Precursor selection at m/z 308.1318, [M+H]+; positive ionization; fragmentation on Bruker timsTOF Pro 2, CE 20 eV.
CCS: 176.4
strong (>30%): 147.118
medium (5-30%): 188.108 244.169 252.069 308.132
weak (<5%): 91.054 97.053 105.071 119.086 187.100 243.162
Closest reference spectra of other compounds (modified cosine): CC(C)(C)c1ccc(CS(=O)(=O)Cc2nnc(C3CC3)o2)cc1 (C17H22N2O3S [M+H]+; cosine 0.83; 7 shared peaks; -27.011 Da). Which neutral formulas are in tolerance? C6H17ClF3N9 (-0.8 ppm), C16H21NO3S (+1.0 ppm), C14H23F2NS2 (+1.7 ppm), C9H18FN7O2S (+6.0 ppm), C14H18FN5S (-7.1 ppm); 33 CHNOPSFCl formulas within 10 ppm. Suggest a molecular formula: C16H21NO3S. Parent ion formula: C16H22NO3S+. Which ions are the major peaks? 252.069 C12H14NO3S+; 147.118 C11H15+. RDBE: 7. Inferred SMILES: CC(C)(C)c1ccc(CS(=O)(=O)Cc2cc(C)no2)cc1. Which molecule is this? 5-{[(4-tert-butylphenyl)methanesulfonyl]methyl}-3-methyl-1,2-oxazole.
